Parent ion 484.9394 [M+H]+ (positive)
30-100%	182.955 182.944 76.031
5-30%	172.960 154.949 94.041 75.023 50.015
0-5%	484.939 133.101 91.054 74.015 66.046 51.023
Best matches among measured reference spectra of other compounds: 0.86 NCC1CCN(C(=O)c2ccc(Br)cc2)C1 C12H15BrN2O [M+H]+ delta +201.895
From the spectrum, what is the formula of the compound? C18H14BrClN2O3S2
Molecular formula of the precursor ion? C18H15BrClN2O3S2+
Key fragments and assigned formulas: 182.944 C7H4BrO+; 154.949 C6H4Br+; 76.031 C6H4+; 75.023 C6H3+
Functional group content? sulfone; aniline nitrogen; thioether; benzene ring; aryl chloride; aryl bromide
Enter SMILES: O=C(N=C1SC2CS(=O)(=O)CC2N1c1ccc(Cl)cc1)c1ccc(Br)cc1
MS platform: Orbitrap ID-X, MSn scans merged into one pseudo-MS2
Which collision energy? stepped or merged NCE 20/30/40/60
